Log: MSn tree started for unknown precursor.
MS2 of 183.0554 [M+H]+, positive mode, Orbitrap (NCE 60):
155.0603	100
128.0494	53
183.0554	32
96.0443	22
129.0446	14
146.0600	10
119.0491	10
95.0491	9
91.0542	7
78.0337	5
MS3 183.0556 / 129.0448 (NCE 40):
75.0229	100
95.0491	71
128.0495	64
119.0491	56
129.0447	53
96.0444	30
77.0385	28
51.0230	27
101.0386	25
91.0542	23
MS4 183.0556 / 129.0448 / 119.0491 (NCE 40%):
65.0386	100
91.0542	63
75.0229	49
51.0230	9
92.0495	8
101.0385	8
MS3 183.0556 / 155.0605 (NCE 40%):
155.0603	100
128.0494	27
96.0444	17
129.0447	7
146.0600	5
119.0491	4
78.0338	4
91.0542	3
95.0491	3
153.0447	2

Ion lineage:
C11H7N2O+, minus C3H2O gives C8H5N2+
C11H7N2O+, minus CO gives C10H7N2+
Q: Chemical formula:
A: C11H6N2O
Q: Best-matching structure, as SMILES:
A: O=C1c2ncccc2-c2cccnc21
Q: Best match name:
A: 1,8-Diazafluoren-9-one
